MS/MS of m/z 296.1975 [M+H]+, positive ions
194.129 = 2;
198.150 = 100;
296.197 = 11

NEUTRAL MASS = 295.1896
FORMULA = C15H25N3O3
GROUPS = tertiary amine; pyrrolidine
SMILES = CCc1nc(C2CCCN2CCOCC2CCCO2)no1
INSTRUMENT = Bruker timsTOF Pro 2
COLLISION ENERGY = 20 eV
CCS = 164.0
